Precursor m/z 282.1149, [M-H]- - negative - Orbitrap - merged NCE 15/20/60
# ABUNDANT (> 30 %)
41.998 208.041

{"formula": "C14H18FNO4", "groups": "carboxylic acid, carbamate, benzene ring, aryl fluoride", "smiles": "Fc1ccc(C(CC(=O)O)NC(=O)OC(C)(C)C)cc1"}
